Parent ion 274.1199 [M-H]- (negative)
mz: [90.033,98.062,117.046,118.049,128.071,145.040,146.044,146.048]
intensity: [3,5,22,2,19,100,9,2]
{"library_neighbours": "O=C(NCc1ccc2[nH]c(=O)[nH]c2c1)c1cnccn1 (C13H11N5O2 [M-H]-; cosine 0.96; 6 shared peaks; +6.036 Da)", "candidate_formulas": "C14H17N3O3 (+0.7 ppm), C9H20F3N3OS (-2.7 ppm), C9H17F4N3O2 (+5.4 ppm), C14H20ClF2N (+7.1 ppm), C8H19F2N3O5 (-7.6 ppm); 17 CHNOPSFCl formulas within 10 ppm", "formula": "C14H17N3O3", "smiles": "CC1OCCC1C(=O)NCc1ccc2[nH]c(=O)[nH]c2c1", "instrument": "Bruker timsTOF Pro 2", "collision_energy": "40 eV", "ccs": "174.8"}
